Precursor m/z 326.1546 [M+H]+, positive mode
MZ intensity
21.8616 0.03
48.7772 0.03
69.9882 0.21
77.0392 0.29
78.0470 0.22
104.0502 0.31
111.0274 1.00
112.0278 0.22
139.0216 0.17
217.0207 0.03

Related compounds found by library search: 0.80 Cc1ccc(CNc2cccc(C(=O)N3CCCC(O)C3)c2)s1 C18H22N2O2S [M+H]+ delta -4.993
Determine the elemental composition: C15H23N3O3S
What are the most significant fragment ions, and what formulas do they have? 139.0216 C7H7OS+; 111.0274 C6H7S+; 78.0470 C6H6+
Structural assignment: CCc1ccsc1C(=O)NCC(=O)NCCN1CCOCC1
Compound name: 2-[(3-ethylthiophen-2-yl)formamido]-N-[2-(morpholin-4-yl)ethyl]acetamide
Instrument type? Bruker timsTOF Pro 2
Which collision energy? 60 eV
